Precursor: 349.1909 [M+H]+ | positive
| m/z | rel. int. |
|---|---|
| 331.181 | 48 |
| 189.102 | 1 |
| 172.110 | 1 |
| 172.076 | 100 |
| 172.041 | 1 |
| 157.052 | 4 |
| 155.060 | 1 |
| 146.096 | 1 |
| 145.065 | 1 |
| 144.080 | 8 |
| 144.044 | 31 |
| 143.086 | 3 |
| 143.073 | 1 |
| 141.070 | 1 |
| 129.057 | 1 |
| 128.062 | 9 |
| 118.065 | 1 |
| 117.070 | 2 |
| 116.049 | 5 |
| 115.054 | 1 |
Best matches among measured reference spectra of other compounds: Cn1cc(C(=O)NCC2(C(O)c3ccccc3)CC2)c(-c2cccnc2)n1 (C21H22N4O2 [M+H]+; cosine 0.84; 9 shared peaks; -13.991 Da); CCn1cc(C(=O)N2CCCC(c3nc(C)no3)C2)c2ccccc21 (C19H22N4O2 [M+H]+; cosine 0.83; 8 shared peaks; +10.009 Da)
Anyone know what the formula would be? C22H24N2O2
Determine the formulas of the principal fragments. 331.181 C22H23N2O+, 172.076 C11H10NO+, 144.080 C10H10N+, 144.044 C9H6NO+, 128.062 C10H8+
Q: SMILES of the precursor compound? CCn1cc(C(=O)NCC2(C(O)c3ccccc3)CC2)c2ccccc21
Which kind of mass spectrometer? Orbitrap ID-X
CE: merged NCE 15/20/60
